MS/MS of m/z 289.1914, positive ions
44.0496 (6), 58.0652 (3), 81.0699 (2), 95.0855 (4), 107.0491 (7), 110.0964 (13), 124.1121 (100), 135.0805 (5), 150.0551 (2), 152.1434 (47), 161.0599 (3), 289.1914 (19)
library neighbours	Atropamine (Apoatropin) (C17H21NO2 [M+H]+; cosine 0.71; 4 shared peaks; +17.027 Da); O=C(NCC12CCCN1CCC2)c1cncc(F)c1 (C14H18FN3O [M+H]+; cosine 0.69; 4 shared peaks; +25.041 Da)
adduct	[M+H]+
neutral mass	288.1838
formula	C17H24N2O2
fragments	152.1434 C10H18N+; 124.1121 C8H14N+; 110.0964 C7H12N+; 107.0491 C7H7O+; 44.0496 C2H6N+
smiles	O=C(N)c1ccc(OCCCN2CC3CCCC3C2)cc1
instrument	Orbitrap ID-X
collision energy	NCE 45
